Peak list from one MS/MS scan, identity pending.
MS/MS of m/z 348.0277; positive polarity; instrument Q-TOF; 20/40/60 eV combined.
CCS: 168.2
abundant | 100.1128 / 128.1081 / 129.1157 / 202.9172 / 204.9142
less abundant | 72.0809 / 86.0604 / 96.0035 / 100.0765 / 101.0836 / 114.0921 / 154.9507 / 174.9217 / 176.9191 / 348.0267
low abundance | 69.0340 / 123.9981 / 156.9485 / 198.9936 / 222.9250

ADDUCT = [M+H]+
FORMULA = C13H18BrNO3S
SMILES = CCCNC(=O)C(C)(C)S(=O)(=O)c1ccc(Br)cc1
